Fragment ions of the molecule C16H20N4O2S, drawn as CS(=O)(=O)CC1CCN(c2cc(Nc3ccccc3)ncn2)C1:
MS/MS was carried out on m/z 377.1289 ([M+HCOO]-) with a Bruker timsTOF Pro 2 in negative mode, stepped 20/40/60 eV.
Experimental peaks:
strong (>30%): 331.1244 [C16H19N4O2S-]
medium (5-30%): 63.9618 [O2S-] 78.9857 [CH3O2S-] 197.0806 251.1285 251.1328 331.1324
weak (<5%): 77.9768 [CH2O2S-] 117.0462 [C7H5N2-] 183.0814 211.1000 332.1211
